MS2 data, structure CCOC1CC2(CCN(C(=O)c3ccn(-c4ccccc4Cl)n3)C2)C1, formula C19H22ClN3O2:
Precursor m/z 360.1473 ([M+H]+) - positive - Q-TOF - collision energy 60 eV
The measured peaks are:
- 205.0167[86%]
- 170.0479[7%]
- 150.0108[8%]
- 142.0530[100%]
- 141.0452[15%]
- 138.0107[3%]
- 115.0417[12%]
- 114.0342[11%]
- 110.9999[7%]
- 91.0546[4%]
- 77.0387[4%]
Collision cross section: 190.2
